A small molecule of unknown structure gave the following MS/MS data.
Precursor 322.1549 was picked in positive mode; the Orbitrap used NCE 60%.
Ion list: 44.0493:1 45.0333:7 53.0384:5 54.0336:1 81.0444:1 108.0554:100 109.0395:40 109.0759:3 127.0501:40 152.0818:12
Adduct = [M+H]+
Formula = C19H19N3O2
Smiles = Cc1cc(C(=O)NCCOc2ccccc2-c2ccccc2)n[nH]1
